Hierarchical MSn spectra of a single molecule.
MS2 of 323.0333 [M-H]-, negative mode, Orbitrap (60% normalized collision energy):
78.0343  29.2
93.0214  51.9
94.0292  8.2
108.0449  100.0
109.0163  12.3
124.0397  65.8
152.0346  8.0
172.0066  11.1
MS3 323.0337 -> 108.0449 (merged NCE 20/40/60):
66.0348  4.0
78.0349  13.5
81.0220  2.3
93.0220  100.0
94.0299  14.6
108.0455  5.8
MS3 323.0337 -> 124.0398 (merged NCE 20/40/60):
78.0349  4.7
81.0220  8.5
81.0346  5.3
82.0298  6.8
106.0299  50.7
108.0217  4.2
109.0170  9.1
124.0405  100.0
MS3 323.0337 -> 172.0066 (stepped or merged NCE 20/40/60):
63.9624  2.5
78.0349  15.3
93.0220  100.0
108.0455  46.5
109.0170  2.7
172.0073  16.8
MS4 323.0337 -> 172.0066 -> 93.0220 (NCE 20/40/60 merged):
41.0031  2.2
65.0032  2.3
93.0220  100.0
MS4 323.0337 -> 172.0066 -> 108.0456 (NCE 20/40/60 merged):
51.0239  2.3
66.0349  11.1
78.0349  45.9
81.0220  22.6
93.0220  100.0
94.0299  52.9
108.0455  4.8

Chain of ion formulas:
C13H11N2O6S- -(C7H5NO5S)-> C6H6NO-
C13H11N2O6S- -(C7H5NO4S)-> C6H6NO2-
C13H11N2O6S- -(C7H5NO3)-> C6H6NO3S- -(CH3O2S)-> C5H3NO-
C13H11N2O6S- -(C7H5NO3)-> C6H6NO3S- -(O2S)-> C6H6NO-
formula	C13H12N2O6S
smiles	COc1cncc(S(=O)(=O)Nc2ccc(C(=O)O)cc2O)c1
